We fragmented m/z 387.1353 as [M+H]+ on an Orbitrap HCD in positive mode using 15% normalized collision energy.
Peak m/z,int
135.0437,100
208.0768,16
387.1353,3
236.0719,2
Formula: C20H19FN2O5
Precursor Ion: C20H20FN2O5+
Diagnostic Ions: 135.0437 = methylenedioxybenzyl or methoxybenzoyl
Smiles: COC(=O)N1CCc2ccc(F)cc2C1C(=O)NCc1ccc2c(c1)OCO2
